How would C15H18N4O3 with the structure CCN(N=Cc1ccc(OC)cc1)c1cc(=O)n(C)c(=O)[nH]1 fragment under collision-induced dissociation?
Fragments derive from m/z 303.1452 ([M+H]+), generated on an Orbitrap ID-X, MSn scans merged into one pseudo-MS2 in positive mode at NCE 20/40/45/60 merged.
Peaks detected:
strong (>30%): 134.0599 [C8H8NO+] 154.0608 [C6H8N3O2+] 303.1454 [C15H19N4O3+]
medium (5-30%): 55.0178 56.0131 58.0287 68.0129 91.0416 [C6H5N+] 119.0365 [C7H5NO+] 123.0188 [C5H3N2O2+] 135.0675 170.0923 [C7H12N3O2+]
weak (<5%): 92.0255 [C6H4O+] 95.0489 [C6H7O+] 96.0441 168.0764 [C7H10N3O2+]
